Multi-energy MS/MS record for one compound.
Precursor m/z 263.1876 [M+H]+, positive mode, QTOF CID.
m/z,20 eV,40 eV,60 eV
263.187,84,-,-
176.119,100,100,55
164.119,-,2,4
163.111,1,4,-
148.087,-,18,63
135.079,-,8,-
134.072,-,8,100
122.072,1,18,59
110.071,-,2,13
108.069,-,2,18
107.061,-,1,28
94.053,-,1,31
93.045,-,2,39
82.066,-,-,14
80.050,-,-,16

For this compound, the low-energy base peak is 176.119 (C10H14N3+) and the high-energy base peak is 134.072 (C7H8N3+).
Product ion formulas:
176.119 C10H14N3+; 148.087 C8H10N3+; 134.072 C7H8N3+; 122.072 C6H8N3+; 110.071 C5H8N3+; 108.069 C6H8N2+; 107.061 C6H7N2+; 94.053 C5H6N2+
Formula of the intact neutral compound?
C14H22N4O
Inferred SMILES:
Cc1cc(N2CCCC2CN2CCOCC2)ncn1
